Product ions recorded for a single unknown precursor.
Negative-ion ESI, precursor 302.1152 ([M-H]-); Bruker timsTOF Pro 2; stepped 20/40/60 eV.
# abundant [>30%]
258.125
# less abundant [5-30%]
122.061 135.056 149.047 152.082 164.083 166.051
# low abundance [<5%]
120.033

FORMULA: C15H17N3O4
NAME: 5-[2-(1,3-dimethyl-1H-pyrazol-4-yl)acetyl]-4H,5H,6H,7H-furo[3,2-c]pyridine-4-carboxylic acid
SMILES: Cc1nn(C)cc1CC(=O)N1CCc2occc2C1C(=O)O
